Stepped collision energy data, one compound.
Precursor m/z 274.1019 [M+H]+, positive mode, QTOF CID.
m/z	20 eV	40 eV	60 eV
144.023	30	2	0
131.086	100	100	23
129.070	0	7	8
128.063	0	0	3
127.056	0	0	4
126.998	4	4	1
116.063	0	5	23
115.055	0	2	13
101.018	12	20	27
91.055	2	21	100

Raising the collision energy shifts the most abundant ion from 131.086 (C10H11+) to 91.055 (C7H7+).
1. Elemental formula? C14H15N3OS
2. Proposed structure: O=C(Nc1nccs1)NC1CCCc2ccccc21
